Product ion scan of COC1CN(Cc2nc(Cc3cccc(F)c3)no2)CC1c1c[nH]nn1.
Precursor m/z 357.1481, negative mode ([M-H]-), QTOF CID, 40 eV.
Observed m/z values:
s (>30%) | 120.058 / 149.052 / 179.094
m (5-30%) | 92.051 / 120.025 / 145.052 / 167.094
w (<5%) | 95.029 / 107.048 / 117.046 / 118.043 / 119.063 / 147.066 / 150.061
